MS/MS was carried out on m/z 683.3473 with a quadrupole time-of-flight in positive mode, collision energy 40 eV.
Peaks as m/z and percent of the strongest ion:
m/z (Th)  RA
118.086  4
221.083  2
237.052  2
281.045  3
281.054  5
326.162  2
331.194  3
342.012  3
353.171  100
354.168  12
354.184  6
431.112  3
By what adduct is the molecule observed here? [2M+Na]+
Neutral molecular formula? C16H22N6O2
Structural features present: amide, urea, benzene ring
Structure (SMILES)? CC(C)C(NC(N)=O)C(=O)NCc1ccccc1Cn1cncn1
